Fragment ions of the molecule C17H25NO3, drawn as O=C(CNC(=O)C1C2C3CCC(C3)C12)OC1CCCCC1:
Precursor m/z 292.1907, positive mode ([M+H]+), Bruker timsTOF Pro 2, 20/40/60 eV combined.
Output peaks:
- MAJOR: 79.0542 [C6H7+]; 135.0808 [C9H11O+]; 210.1132 [C11H16NO3+]
- MODERATE: 77.0383 [C6H5+]; 91.0539 [C7H7+]; 107.0858 [C8H11+]
- MINOR: 83.0854 [C6H11+]; 117.0706 [C9H9+]; 292.1900 [C17H26NO3+]
CCS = 180.0
